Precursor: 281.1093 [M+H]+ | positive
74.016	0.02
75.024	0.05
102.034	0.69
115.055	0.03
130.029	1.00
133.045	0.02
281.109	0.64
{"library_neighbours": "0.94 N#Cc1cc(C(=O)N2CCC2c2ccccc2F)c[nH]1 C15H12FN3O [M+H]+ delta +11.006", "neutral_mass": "280.1012", "formula": "C17H13FN2O", "fragments": "130.029 C8H4NO+", "rdbe": "12", "smiles": "N#Cc1ccc(C(=O)N2CCc3cccc(F)c3C2)cc1", "instrument": "Bruker timsTOF Pro 2", "collision_energy": "stepped 20/40/60 eV", "ccs": "168.2"}
